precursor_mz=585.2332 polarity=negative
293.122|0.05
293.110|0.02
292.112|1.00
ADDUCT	[2M-H]-
FORMULA	C14H19N3O2S
FRAGMENTS	292.112 C14H18N3O2S-
INSTRUMENT	Bruker timsTOF Pro 2
COLLISION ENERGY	20 eV
CCS	233.6
